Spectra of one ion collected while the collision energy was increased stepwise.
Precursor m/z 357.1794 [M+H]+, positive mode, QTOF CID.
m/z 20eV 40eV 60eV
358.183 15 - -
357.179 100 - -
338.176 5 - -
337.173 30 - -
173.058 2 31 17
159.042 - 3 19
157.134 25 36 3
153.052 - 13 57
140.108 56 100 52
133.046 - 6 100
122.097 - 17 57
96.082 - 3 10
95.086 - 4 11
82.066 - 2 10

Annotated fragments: 337.173 C18H23F2N2O2+; 173.058 C9H8F3+; 159.042 C8H6F3+; 157.134 C8H17N2O+; 140.108 C8H14NO+; 95.086 C7H11+. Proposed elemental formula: C18H23F3N2O2. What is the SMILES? NC(=O)CCC1CCN(C(=O)CCc2ccc(C(F)(F)F)cc2)CC1.
